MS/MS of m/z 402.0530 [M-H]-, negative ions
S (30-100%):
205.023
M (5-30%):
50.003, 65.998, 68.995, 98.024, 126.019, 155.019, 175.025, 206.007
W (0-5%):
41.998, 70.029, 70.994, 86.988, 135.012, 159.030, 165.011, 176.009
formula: C13H11F6N3O5
fragments: 205.023 C7H4F3N2O2-, 175.025 C7H4F3NO-, 155.019 C7H3F2NO-, 126.019 C5H4NO3-, 98.024 C4H4NO2-, 68.995 CF3-, 65.998 C3NO-, 50.003 C3N-
groups: amide, alcohol, nitro, benzene ring, trifluoromethyl
smiles: CC(O)(CNC(=O)C(F)(F)F)C(=O)Nc1ccc([N+](=O)[O-])c(C(F)(F)F)c1
name: Topilutamide
instrument: Orbitrap ID-X
collision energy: NCE 60%
